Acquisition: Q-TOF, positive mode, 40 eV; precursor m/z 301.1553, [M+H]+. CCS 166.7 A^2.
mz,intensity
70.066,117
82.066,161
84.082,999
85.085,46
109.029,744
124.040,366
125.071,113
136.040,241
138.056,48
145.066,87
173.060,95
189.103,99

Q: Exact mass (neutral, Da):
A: 300.1474
Q: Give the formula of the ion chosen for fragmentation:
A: C17H21N2O3+
Q: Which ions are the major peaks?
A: 136.040 C7H6NO2+; 124.040 C6H6NO2+; 109.029 C6H5O2+; 84.082 C5H10N+; 82.066 C5H8N+
Q: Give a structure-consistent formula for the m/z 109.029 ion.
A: C6H5O2+
Q: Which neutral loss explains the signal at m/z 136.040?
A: C10H15NO
Q: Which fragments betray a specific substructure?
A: 70.066 = pyrrolinium (proline/pyrrolidine immonium)
Q: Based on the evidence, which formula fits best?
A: C17H20N2O3
Q: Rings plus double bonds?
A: 9
Q: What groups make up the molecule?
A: amide, secondary amine, benzene ring, pyrrolidine, furan
Q: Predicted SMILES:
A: O=C(NCC1CCCN1)c1occc1COc1ccccc1
